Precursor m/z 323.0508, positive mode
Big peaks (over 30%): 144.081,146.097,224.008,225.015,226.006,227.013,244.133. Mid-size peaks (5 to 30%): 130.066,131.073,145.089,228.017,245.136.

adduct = [M+H]+
formula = C13H15BrN4O
neutral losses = Br (a bromine radical) to 244.133
smiles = c1c(Br)c(C)cc2c1N(Cc1nc(=O)[nH][nH]1)CCC2
instrument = Bruker timsTOF Pro 2
collision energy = stepped 20/40/60 eV
ccs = 161.1
